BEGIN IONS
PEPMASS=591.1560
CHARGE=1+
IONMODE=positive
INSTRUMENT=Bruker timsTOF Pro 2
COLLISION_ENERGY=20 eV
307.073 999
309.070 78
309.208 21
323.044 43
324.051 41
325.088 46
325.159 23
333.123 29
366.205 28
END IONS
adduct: [2M+Na]+
formula: C12H16N2O4S
rdbe: 6
